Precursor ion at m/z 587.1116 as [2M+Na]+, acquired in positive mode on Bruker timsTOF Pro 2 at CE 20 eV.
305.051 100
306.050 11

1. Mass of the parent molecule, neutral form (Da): 282.0609
2. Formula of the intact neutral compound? C11H14N4OS2
